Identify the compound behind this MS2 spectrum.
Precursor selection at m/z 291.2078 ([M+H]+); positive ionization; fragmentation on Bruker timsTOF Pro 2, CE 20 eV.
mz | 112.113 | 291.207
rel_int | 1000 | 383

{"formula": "C17H26N2O2", "smiles": "COc1ccc(C)cc1NC(=O)CCN1CCCCC1C"}
